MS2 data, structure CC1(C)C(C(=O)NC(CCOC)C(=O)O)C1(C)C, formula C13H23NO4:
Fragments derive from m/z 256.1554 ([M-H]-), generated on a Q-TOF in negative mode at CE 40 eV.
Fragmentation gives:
strong (>30%): 107.0502 [C7H7O-] 123.0812 [C8H11O-] 132.0668 [C5H10NO3-] 196.1347 [C11H18NO2-]
medium (5-30%): 100.0384 121.0511 140.1083 [C8H14NO-] 146.0997 163.0993 166.1231 [C10H16NO-] 170.1187 [C9H16NO2-] 256.1548 [C13H22NO4-]
